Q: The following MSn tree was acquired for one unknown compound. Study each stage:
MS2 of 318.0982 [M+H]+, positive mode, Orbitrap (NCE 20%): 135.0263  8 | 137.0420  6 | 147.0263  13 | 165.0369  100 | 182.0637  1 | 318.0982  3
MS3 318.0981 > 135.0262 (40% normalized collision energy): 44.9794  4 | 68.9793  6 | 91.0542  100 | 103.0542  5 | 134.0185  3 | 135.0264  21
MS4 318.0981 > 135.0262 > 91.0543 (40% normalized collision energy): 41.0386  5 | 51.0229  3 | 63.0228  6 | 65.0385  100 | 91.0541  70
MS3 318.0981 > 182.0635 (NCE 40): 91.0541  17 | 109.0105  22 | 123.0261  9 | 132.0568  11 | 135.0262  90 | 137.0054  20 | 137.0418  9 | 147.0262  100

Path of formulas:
C17H20NOS2+ -(C9H13NOS)-> C8H7S+ -(CS)-> C7H7+
C17H20NOS2+ -(C8H8S)-> C9H12NOS+
1. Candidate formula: C17H19NOS2
2. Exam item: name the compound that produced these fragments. 2-(ethylsulfanyl)-N-{[1-(thiophen-3-yl)cyclopropyl]methyl}benzamide
3. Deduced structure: CCSc1ccccc1C(=O)NCC1(c2ccsc2)CC1
